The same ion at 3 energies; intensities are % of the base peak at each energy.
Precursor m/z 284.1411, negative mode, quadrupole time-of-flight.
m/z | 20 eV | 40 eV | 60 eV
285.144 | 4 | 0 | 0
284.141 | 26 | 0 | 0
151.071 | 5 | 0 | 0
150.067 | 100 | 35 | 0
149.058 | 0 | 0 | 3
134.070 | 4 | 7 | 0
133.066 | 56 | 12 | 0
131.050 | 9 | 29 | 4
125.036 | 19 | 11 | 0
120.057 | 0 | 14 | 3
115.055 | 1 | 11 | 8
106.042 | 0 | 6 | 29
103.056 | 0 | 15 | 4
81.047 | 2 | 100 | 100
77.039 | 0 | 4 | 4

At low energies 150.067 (C7H8N3O-) dominates the spectrum; 81.047 (C4H5N2-) does so at high energies.
Adduct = [M-H]-
Fragments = 150.067 C7H8N3O-, 133.066 C9H9O-, 131.050 C9H7O-, 120.057 C6H6N3-, 115.055 C9H7-, 106.042 C5H4N3-, 103.056 C8H7-, 81.047 C4H5N2-
Formula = C16H19N3O2
Smiles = Cc1c[nH]nc1C(=O)N1CCOCC1Cc1ccccc1
